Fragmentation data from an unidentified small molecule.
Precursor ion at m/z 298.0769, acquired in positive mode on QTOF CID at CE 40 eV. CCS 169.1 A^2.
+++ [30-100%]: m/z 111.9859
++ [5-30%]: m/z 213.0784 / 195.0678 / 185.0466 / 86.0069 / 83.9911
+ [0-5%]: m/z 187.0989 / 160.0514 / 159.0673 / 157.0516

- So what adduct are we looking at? [M+H]+
- Key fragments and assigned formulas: 213.0784 C11H9N4O+; 185.0466 C9H5N4O+; 111.9859 C4H2NOS+; 86.0069 C3H4NS+; 83.9911 C3H2NS+
- m/z 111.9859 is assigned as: C4H2NOS+
- What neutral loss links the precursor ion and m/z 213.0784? C3H3NS
- Assigned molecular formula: C14H11N5OS
- Hydrogen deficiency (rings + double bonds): 12
- Proposed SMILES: CCn1c(NC(=O)c2cscn2)nc2cc(C#N)ccc21
